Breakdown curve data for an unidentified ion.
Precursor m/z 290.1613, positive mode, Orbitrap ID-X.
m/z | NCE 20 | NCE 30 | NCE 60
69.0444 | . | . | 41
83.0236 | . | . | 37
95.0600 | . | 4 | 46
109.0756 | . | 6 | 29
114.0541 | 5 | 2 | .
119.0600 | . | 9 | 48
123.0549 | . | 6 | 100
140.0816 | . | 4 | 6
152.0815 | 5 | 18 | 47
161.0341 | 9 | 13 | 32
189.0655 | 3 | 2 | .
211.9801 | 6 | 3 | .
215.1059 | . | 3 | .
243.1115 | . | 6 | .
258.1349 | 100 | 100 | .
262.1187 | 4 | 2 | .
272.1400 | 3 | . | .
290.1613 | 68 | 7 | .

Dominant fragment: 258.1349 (C13H16N5O+) at low energy, 123.0549 (C6H7N2O+) at high energy.
Ionization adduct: [M+H]+. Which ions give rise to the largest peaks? 258.1349 C13H16N5O+, 152.0815 C7H10N3O+, 123.0549 C6H7N2O+, 119.0600 C7H7N2+, 109.0756 C6H9N2+, 95.0600 C5H7N2+, 69.0444 C3H5N2+. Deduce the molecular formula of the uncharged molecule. C14H19N5O2. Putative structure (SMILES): COc1cc(C)nc(N2CC(OC)(c3ccnn3C)C2)n1.
